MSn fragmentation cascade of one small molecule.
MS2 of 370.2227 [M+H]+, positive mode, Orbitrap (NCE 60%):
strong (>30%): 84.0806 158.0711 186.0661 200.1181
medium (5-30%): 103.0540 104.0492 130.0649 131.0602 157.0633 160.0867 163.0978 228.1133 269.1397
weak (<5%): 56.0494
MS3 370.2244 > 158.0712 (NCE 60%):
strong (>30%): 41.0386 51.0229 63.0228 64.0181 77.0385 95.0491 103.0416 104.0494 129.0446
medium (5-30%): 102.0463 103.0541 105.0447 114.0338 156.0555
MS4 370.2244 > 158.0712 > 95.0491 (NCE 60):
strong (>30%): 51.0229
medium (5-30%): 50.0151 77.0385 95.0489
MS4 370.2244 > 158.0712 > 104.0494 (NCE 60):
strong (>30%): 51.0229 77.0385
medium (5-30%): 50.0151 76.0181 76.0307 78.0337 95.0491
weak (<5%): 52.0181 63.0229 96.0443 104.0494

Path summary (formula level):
C20H28N5O2+ -(C11H20N2O2)-> C9H8N3+ -(C2H2N2)-> C7H6N+
Q: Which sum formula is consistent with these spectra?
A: C20H27N5O2
Q: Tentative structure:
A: CC(C)n1ncc2c(C(=O)N3CCCC(NC(C)=O)C3)cc(C3CC3)nc21
